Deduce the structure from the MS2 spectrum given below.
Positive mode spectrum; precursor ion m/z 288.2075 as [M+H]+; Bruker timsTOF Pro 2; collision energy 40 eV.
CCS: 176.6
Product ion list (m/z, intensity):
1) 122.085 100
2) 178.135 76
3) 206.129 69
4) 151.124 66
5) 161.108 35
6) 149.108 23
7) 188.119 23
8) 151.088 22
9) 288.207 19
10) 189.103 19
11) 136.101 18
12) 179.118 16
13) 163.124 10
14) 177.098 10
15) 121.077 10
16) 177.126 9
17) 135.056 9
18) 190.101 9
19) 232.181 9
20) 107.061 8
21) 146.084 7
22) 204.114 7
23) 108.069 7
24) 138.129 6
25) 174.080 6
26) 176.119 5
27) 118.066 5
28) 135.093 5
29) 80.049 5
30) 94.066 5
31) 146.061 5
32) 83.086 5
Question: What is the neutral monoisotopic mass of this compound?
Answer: 287.1998
Question: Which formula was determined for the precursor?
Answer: C17H26N3O+
Question: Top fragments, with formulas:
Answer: 206.129 C11H16N3O+, 189.103 C11H13N2O+, 188.119 C11H14N3+, 178.135 C10H16N3+, 161.108 C10H13N2+, 151.088 C8H11N2O+, 122.085 C7H10N2+, 121.077 C7H9N2+
Question: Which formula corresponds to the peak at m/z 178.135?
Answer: C10H16N3+
Question: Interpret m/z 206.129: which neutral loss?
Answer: C6H10
Question: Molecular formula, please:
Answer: C17H25N3O
Question: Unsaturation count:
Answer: 7
Question: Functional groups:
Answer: amide, aniline nitrogen, pyridine
Question: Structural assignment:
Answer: CN(C)c1cc(C(=O)N(C2CCCCC2)C2CC2)ccn1
